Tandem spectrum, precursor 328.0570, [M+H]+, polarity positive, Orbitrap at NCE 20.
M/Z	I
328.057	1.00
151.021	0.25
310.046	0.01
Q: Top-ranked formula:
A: C16H13N3OS2
Q: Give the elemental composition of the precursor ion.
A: C16H14N3OS2+
Q: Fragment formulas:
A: 151.021 C8H7OS+
Q: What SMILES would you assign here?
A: CSc1cccc(C(=O)Nc2nc(-c3ccccn3)cs2)c1
